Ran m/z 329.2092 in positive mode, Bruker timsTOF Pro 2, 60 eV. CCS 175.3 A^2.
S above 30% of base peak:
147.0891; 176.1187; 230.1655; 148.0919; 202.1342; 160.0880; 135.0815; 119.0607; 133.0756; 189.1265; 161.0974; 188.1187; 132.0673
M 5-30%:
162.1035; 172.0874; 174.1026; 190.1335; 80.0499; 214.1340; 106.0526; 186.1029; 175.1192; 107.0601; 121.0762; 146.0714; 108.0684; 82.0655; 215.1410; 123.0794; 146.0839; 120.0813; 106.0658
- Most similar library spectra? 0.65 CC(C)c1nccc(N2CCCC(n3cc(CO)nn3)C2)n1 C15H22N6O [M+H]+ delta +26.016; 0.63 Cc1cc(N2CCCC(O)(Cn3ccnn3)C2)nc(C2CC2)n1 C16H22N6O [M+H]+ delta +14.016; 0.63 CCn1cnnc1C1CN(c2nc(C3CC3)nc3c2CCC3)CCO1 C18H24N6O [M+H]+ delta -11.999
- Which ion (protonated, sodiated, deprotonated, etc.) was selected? [M+H]+
- Monoisotopic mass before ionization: 328.2012
- What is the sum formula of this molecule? C17H24N6O
- Which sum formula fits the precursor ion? C17H25N6O+
- Determine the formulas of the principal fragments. 230.1655 C14H20N3+, 202.1342 C12H16N3+, 176.1187 C10H14N3+
- Annotation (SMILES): Cc1cc(N2CCCC(n3cc(CO)nn3)C2)nc(CC2CC2)n1
